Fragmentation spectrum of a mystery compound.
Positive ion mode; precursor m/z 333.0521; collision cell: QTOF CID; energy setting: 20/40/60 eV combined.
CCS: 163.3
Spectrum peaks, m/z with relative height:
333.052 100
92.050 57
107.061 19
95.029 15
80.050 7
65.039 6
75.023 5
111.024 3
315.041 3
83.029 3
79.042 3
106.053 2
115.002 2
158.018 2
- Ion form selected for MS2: [M+H]+
- Predicted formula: C13H11F3N2O3S
- Report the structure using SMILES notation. O=S(=O)(NCc1ccccn1)c1ccccc1OC(F)(F)F
